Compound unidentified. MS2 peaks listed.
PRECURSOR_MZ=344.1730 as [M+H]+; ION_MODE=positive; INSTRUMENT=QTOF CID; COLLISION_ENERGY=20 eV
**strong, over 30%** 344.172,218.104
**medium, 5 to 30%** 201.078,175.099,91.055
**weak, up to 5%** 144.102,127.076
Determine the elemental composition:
C17H21N5O3
Structure, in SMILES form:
C1CC(C(=O)O)CCC1NC(=O)Nc1ncn(Cc2ccccc2)n1
